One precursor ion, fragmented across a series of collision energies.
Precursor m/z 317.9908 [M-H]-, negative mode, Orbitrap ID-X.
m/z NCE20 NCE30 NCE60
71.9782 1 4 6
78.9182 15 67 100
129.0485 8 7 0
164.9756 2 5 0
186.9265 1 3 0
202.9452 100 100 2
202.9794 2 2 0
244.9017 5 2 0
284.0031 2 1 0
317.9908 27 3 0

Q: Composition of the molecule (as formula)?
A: C10H14BrN3O2S
Q: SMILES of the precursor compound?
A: CC(C)CNC(=S)NNC(=O)c1ccc(Br)o1
Q: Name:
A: 2-(5-bromo-2-furoyl)-N-isobutylhydrazinecarbothioamide
